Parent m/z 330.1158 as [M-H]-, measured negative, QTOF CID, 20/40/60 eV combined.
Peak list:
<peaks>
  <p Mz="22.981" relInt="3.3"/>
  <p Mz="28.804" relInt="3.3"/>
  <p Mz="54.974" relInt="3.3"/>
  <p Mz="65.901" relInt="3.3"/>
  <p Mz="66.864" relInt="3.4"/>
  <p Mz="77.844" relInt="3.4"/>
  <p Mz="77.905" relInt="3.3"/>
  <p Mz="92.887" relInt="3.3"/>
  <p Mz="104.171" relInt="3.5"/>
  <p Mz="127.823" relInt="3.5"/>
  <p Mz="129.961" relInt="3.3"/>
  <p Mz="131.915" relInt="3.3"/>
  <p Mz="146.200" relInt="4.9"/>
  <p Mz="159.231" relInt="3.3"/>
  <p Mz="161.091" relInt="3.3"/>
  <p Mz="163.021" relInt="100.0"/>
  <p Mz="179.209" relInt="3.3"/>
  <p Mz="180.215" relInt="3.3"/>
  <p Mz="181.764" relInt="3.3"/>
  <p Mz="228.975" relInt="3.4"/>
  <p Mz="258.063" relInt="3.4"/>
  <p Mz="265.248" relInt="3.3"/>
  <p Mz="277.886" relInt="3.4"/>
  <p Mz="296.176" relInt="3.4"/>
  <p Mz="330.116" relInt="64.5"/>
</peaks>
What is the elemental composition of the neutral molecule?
C18H18FNO4
Which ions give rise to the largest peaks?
163.021 C9H4FO2-
Can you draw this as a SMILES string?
O=C(NCC1(O)CC2CCC1C2)c1cc(=O)c2ccc(F)cc2o1
